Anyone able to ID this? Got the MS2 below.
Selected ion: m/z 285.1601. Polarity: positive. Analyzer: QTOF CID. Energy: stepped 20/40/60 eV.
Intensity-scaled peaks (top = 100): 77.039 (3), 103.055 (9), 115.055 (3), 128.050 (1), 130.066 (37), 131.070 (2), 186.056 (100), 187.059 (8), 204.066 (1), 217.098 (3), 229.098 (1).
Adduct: [M+H]+
Formula: C17H20N2O2
Smiles: Cc1c(C(=O)N(C)C2CC2(C)C)c(O)nc2ccccc12
